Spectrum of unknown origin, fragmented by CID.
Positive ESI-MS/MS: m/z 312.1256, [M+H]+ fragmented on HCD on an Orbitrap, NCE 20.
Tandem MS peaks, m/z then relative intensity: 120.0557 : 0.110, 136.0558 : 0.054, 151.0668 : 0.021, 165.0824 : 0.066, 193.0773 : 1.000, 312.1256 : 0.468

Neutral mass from [M+H]+: 312.1256 - 1.0073 = 311.1183 Da.
formula_candidates=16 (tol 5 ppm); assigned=C16H14FN5O; error=+0.3 ppm; rdbe=12
Major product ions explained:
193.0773 C10H10FN2O+, loss of C6H5N3
165.0824 C9H10FN2+, loss of C7H5N3O
136.0558 C8H7FN+, loss of C8H8N4O
120.0557 C6H6N3+, loss of C10H9FN2O
Structure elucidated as c1cc(F)ccc1C(C)=NNC(=O)Cn1nc2ccccc2n1; its formula is C16H14FN5O.
